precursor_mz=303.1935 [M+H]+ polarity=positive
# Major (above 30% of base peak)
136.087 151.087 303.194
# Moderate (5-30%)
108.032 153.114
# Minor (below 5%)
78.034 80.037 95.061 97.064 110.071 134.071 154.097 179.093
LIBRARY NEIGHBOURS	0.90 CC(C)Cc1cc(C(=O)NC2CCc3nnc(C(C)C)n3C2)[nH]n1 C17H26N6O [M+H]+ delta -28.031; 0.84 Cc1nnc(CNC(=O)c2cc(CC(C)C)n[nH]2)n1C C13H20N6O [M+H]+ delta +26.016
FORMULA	C15H22N6O
FRAGMENTS	153.114 C7H13N4+; 151.087 C8H11N2O+; 136.087 C7H10N3+
NAME	N-{3-methyl-5H,6H,7H,8H-[1,2,4]triazolo[4,3-a]pyridin-6-yl}-3-(2-methylpropyl)-1H-pyrazole-5-carboxamide
SMILES	Cc1nnc2n1CC(NC(=O)c1cc(CC(C)C)n[nH]1)CC2
INSTRUMENT	Bruker timsTOF Pro 2
COLLISION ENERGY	stepped 20/40/60 eV
CCS	179.6
